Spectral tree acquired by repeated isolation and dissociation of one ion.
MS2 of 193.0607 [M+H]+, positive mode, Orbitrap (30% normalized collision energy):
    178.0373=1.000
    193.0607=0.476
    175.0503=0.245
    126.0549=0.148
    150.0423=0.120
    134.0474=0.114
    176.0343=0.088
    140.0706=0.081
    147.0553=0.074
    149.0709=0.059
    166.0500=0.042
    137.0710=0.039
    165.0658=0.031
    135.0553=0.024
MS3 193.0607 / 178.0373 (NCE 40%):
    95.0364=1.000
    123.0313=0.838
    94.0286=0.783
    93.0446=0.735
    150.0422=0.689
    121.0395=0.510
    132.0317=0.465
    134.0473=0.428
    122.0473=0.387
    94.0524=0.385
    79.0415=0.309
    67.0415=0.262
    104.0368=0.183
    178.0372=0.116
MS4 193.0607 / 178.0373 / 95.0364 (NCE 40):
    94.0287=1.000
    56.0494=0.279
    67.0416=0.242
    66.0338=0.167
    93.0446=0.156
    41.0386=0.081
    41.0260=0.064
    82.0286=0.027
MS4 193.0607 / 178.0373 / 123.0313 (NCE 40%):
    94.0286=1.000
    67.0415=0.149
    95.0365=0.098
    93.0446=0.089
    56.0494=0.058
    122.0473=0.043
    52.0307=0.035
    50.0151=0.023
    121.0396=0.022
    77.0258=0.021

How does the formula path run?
C9H9N2O3+, minus CH3 gives C8H6N2O3+, minus C2HNO gives C6H5NO2+
- Chemical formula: C9H8N2O3
- Any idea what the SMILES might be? C(=O)(O)c1cnn2c(OC)cccc12
